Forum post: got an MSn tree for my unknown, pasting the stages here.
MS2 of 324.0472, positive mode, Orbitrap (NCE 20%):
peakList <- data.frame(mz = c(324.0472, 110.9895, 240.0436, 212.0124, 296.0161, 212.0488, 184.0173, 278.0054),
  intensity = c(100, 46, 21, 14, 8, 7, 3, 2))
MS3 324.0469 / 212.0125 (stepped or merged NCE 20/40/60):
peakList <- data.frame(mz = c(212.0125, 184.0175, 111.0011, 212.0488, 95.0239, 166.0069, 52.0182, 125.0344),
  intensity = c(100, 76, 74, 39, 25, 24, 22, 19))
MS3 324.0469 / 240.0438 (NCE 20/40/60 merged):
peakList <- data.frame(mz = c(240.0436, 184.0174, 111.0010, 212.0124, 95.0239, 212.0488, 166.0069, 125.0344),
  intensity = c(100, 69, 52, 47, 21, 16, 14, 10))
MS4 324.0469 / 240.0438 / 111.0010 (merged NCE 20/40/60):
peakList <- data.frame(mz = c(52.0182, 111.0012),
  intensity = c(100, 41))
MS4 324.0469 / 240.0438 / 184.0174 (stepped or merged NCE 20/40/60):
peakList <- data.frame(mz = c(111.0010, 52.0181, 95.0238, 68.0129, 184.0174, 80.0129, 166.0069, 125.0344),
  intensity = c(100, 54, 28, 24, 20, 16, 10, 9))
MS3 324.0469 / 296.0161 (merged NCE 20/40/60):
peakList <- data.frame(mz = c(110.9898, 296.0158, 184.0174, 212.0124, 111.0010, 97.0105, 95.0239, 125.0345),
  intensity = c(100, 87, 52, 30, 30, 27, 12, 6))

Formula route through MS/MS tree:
C13H14N3O3S2+, minus C6H8S gives C7H6N3O3S+
C13H14N3O3S2+, minus C4H4S gives C9H10N3O3S+, minus C5H7NO3 gives C4H3N2S+
C13H14N3O3S2+, minus C4H4S gives C9H10N3O3S+, minus C3H4O gives C6H6N3O2S+
C13H14N3O3S2+, minus C2H4 gives C11H10N3O3S2+
ADDUCT: [M+H]+
FORMULA: C13H13N3O3S2
SMILES: CCOC(=O)c1cnc(SCC(=O)c2cccs2)nc1N
NAME: ethyl 4-amino-2-{[2-oxo-2-(2-thienyl)ethyl]sulfanyl}-5-pyrimidinecarboxylate
